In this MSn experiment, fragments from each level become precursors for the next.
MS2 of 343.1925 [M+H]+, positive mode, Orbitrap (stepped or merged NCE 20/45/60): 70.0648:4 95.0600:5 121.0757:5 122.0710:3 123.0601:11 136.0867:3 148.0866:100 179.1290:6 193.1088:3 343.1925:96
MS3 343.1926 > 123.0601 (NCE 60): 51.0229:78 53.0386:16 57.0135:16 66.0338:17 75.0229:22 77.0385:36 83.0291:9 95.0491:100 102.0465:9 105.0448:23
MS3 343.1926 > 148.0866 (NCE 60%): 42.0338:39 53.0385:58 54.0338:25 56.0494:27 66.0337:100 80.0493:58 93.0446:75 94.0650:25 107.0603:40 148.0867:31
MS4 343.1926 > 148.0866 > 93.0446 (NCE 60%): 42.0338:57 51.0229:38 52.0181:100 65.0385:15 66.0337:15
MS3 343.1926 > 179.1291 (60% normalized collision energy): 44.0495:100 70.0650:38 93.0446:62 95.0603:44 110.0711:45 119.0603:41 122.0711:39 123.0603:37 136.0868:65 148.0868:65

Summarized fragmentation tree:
C19H24FN4O+ -(C11H16N4O)-> C8H8F+
C19H24FN4O+ -(C11H14FNO)-> C8H10N3+ -(C3H5N)-> C5H5N2+
C19H24FN4O+ -(C10H9FO)-> C9H15N4+
Suggest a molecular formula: C19H23FN4O
Any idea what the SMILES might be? c1cc(N2CC(N(C)C(=O)CCc3ccc(F)c(C)c3)C2)nnc1C
